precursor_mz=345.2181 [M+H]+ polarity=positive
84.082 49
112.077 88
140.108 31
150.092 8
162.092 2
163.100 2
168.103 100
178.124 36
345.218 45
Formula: C20H28N2O3
Rdbe: 8
Smiles: CCC(=O)N1CCCC(C(=O)N2CCCc3c(C)ccc(OC)c32)C1
Instrument: Bruker timsTOF Pro 2
Collision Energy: 20/40/60 eV combined
Ccs: 181.5
